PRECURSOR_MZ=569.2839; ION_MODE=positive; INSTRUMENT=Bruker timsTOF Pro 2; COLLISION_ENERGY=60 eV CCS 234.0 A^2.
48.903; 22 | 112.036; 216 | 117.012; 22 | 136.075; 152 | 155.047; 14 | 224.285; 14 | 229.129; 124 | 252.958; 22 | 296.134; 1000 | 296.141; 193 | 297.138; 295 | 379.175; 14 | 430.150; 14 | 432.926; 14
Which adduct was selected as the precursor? [2M+Na]+. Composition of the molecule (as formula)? C15H19N3O2. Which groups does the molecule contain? amide, methoxy, tertiary amine, nitrile, benzene ring, pyrrolidine. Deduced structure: COCC1(C(N)=O)CCCN1Cc1ccccc1C#N.
